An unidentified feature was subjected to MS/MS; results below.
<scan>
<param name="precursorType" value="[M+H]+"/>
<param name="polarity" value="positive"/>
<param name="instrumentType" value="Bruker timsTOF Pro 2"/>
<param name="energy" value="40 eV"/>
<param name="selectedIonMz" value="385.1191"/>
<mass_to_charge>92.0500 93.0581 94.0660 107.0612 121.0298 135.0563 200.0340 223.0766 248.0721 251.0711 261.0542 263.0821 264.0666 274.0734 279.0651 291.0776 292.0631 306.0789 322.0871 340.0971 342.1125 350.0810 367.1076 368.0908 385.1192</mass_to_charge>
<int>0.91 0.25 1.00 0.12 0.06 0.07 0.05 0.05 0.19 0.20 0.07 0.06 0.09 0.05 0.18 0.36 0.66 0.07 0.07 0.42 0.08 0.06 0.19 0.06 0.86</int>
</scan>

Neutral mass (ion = [M+H]+): 385.1191 - 1.0073 = 384.1118 Da.
156 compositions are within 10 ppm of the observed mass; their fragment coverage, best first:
C16H16N8O2S +0.3 ppm, 100%
C14H18FN6O4P +1.8 ppm, 100%
C13H25N2O7PS -0.5 ppm, 99%
C20H17FN2O5 -0.8 ppm, 99%
C23H16N2O4 +2.1 ppm, 99%
Tie-break: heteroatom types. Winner C23H16N2O4 (+2.1 ppm, RDBE 17); runner-up C16H16N8O2S needs more element kinds.
MS2 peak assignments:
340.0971 C22H14NO3+, loss of formamide (or NH3 + CO) (CH3NO)
292.0631 C17H10NO4+, loss of C6H7N
291.0776 C17H11N2O3+, loss of C6H6O
251.0711 C16H11O3+, loss of C7H6N2O
94.0660 C6H8N+, loss of C17H9NO4
93.0581 C6H7N+, loss of C17H10NO4
92.0500 C6H6N+, loss of C17H11NO4
Substructure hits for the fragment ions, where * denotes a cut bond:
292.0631 *N1C(=O)c2oc3ccccc3c(=O)c2C1c1ccc(O)cc1
291.0776 *C1c2c(oc3ccccc3c2=O)C(=O)N1Cc1cccnc1
251.0711 *c1oc2ccccc2c(=O)c1C(*)c1ccc(O)cc1
94.0660 *Cc1cccnc1
Result: 1-(4-hydroxyphenyl)-2-[(pyridin-3-yl)methyl]-1H,2H,3H,9H-chromeno[2,3-c]pyrrole-3,9-dione | C23H16N2O4 | O=C1c2oc3ccccc3c(=O)c2C(c2ccc(O)cc2)N1Cc1cccnc1
